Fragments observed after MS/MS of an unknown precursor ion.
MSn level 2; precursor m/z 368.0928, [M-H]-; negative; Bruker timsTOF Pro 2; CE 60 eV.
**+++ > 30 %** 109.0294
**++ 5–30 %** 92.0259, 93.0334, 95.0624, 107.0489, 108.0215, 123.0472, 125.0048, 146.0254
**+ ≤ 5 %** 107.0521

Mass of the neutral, [M-H]- basis: 368.0928 + 1.0073 = 369.1001 Da
Mass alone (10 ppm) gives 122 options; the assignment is C15H19N3O6S, error +1.7 ppm, RDBE 8.
Can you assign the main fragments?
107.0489 C7H7O-, loss of C8H11N3O5S
95.0624 C5H7N2-, loss of C10H11NO6S
The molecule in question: 5-{[(1,3-dimethyl-1H-pyrazol-5-yl)methyl]sulfamoyl}-2,3-dimethoxybenzoic acid (C15H19N3O6S), SMILES c1(CNS(=O)(=O)c2cc(OC)c(OC)c(C(=O)O)c2)cc(C)nn1C.
